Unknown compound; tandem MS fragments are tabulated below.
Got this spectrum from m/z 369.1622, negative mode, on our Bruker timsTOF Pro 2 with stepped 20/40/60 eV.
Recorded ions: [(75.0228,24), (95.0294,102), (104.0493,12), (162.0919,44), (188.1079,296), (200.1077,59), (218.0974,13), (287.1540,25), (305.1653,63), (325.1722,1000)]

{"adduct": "[M-H]-", "formula": "C21H23FN2O3", "smiles": "O=C(NC(C(=O)O)c1ccccc1)C1CCCN(Cc2cccc(F)c2)C1"}
